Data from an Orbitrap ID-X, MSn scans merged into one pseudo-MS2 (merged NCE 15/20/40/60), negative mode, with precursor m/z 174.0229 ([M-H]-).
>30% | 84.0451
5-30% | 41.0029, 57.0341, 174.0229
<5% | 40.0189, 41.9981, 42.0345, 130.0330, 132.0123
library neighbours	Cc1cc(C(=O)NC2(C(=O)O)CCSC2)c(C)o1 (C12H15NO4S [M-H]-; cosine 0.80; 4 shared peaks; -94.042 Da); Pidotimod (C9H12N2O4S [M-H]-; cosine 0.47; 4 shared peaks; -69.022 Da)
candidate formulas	C6H9NO3S (-0.8 ppm), C4H3F2N5O (-2.2 ppm), C7H2FN5 (+4.3 ppm)
formula	C6H9NO3S
fragments	130.0330 C5H8NOS-, 84.0451 C4H6NO-, 57.0341 C3H5O-, 41.0029 C2HO-
class	Organic acids and derivatives > Carboxylic acids and derivatives > Amino acids, peptides, and analogues
groups	carboxylic acid, amide, thioether
smiles	CC(=O)N1CSCC1C(=O)O
name	3-acetylthiazolidine-4-carboxylic acid
